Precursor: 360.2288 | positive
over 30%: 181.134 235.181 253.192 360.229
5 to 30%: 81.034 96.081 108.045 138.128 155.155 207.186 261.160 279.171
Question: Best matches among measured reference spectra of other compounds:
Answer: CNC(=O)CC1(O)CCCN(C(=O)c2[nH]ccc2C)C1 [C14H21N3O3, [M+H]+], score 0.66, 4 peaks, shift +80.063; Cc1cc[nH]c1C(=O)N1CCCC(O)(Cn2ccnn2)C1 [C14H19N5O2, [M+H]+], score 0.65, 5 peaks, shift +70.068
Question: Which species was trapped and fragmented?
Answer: [M+H]+
Question: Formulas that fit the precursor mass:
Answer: C15H32F3N3OS (-0.8 ppm), C20H29N3O3 (+1.8 ppm), C20H29F4N (-5.8 ppm), C16H25N9O (+9.2 ppm); 28 CHNOPSFCl formulas within 10 ppm
Question: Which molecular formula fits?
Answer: C20H29N3O3
Question: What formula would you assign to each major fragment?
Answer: 279.171 C15H23N2O3+, 253.192 C14H25N2O2+, 235.181 C14H23N2O+, 181.134 C10H17N2O+, 138.128 C9H16N+
Question: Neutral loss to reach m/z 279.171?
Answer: C5H7N
Question: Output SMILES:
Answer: C1C(O)CC1C(=O)N1CC2(CCN(C(=O)c3[nH]ccc3C)CC2)CC1C
Question: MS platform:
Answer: Bruker timsTOF Pro 2
Question: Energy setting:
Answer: 20/40/60 eV combined
Question: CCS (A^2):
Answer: 189.3
